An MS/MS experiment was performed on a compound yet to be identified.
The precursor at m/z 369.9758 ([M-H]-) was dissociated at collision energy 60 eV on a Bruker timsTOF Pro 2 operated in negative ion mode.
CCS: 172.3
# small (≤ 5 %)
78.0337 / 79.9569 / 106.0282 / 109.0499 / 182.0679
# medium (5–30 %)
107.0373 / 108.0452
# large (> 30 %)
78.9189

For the [M-H]- case the neutral comes to 369.9758 + 1.0073 = 370.9831 Da.
Elemental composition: C14H14BrNO4S, +1.0 ppm, RDBE 8.
Sub-formulas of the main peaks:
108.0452 C6H6NO-, loss of C8H7BrO3S
107.0373 C6H5NO-, loss of C8H8BrO3S
78.9189 Br-, loss of C14H13NO4S; bromide
Annotation: c1c(Br)c(C)cc(OC)c1S(=O)(=O)Nc1cccc(O)c1, C14H14BrNO4S
